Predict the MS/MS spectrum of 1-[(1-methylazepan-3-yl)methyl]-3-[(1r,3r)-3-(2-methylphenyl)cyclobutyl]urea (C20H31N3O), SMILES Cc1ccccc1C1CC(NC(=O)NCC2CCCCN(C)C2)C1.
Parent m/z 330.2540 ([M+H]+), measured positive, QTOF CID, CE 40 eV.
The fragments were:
m/z (Th)	95.0862	105.0702	112.1126	117.0703	124.1124	126.1281	130.0781	143.1548	145.1017	169.1340
Rel. Int.	0.04	0.03	0.03	0.03	0.07	0.51	0.02	0.05	0.09	1.00
ann	C7H11+	C8H9+	C7H14N+	C9H9+	C8H14N+	C8H16N+	C10H10+	C8H19N2+	C11H13+	C9H17N2O+
Collision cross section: 192.2
